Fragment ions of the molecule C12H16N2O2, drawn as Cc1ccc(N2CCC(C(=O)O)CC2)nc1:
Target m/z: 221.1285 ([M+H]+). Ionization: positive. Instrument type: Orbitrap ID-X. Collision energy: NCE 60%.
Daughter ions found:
low abundance, <5%: m/z 94.065 [C6H8N+]; 132.069 [C8H8N2+]; 135.092 [C8H11N2+]; 146.084 [C9H10N2+]; 175.124 [C11H15N2+]; 185.108 [C12H13N2+]
less abundant, 5-30%: m/z 55.054 [C4H7+]; 65.039 [C5H5+]; 67.054 [C5H7+]; 92.050 [C6H6N+]; 93.058 [C6H7N+]; 108.069 [C6H8N2+]; 109.076 [C6H9N2+]; 133.076 [C8H9N2+]; 145.077 [C9H9N2+]; 147.092 [C9H11N2+]; 159.092 [C10H11N2+]; 173.108 [C11H13N2+]
abundant, >30%: m/z 110.060 [C6H8NO+]; 121.076 [C7H9N2+]
